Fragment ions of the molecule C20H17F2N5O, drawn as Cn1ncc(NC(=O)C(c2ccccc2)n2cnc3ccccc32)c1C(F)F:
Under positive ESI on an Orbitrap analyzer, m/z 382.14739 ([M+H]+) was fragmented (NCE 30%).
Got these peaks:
DOMINANT | 236.09950 [C12H12F2N3+], 119.06030 [C7H7N2+]
INTERMEDIATE | 216.09340 [C12H11FN3+], 186.04739 [C7H6F2N3O+], 264.09434 [C13H12F2N3O+], 207.09185 [C14H11N2+], 244.08831 [C13H11FN3O+]
MINOR | 224.08199 [C13H10N3O+], 382.14717 [C20H18F2N5O+], 196.08694 [C12H10N3+], 213.08978 [C12H11N3O+]
